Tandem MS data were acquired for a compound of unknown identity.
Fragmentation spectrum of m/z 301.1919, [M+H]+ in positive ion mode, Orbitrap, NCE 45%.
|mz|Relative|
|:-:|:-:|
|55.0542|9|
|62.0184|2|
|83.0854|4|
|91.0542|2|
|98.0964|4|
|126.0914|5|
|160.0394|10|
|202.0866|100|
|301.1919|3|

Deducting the [M+H]+ adduct from the precursor gives 301.1919 - 1.0073 = 300.1846 Da.
Of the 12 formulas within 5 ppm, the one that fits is C18H24N2O2 (+2.8 ppm, RDBE 8).
Can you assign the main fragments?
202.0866 C12H12NO2+, loss of C6H13N
160.0394 C9H6NO2+, loss of C9H19N
126.0914 C7H12NO+, loss of C11H13NO
98.0964 C6H12N+, loss of C12H13NO2
83.0854 C6H11+, loss of C12H14N2O2
55.0542 C4H7+, loss of C14H18N2O2
Fragment-to-structure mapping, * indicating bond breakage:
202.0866 *C(=O)c1ccc2c(c1)CC(=O)N2CCC
160.0394 *C(=O)c1ccc2c(c1)CC(=O)N2*
126.0914 *C(=O)N1CCCCCC1
98.0964 *N1CCCCCC1
Name: 5-(AZEPANE-1-CARBONYL)-1-PROPYL-2,3-DIHYDRO-1H-INDOL-2-ONE; Formula: C18H24N2O2; SMILES: CCCN1C(=O)Cc2cc(C(=O)N3CCCCCC3)ccc21
